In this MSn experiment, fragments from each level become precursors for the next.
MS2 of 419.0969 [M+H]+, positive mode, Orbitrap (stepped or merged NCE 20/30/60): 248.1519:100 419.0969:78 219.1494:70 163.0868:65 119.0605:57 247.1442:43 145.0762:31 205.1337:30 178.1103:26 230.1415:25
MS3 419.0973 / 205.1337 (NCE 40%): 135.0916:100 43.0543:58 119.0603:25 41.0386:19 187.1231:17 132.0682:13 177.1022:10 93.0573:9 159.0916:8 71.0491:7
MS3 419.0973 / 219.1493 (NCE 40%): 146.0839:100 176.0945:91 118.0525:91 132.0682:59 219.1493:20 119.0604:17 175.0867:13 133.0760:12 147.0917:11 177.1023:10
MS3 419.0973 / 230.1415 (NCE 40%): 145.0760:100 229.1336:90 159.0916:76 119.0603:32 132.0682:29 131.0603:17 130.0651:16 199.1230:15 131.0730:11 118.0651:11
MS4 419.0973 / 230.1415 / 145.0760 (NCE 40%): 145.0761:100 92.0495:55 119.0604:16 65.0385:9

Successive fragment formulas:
C20H24BrN2O3+, minus C8H7BrO2 gives C12H17N2O+
C20H24BrN2O3+, minus C7H5BrO2 gives C13H19N2O+
C20H24BrN2O3+, minus C6H6BrO2 gives C14H18N2O+, minus C5H9O gives C9H9N2+
Molecular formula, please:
C20H23BrN2O3
Give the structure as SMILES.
CC(C)(Oc1ccc(Br)cc1)C(=O)Nc1ccccc1N1CCOCC1
